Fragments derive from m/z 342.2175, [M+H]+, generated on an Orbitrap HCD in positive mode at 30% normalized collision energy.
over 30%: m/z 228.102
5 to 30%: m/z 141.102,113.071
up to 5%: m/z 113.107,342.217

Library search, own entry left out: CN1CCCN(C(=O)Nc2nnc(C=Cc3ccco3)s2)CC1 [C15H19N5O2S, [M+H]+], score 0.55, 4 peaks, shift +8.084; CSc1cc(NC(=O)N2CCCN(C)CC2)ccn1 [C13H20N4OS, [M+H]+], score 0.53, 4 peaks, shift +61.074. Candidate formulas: C20H27N3O2 (-0.3 ppm), C10H25F2N9O2 (+0.9 ppm), C15H30F3N3S (-3.0 ppm), C15H27F4N3O (+3.5 ppm); 13 CHNOPSFCl formulas within 5 ppm. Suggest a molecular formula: C20H27N3O2. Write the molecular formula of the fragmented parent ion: C20H28N3O2+. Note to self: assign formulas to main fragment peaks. 228.102 C14H14NO2+; 141.102 C7H13N2O+; 113.071 C5H9N2O+. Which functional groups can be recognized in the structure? amide; methoxy; tertiary amine; benzene ring. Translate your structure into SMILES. CCn1cc(-c2ccc(OC)cc2)cc1C(=O)N1CCCN(C)CC1. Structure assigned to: 1-[1-ETHYL-4-(4-METHOXYPHENYL)-1H-PYRROLE-2-CARBONYL]-4-METHYL-1,4-DIAZEPANE.
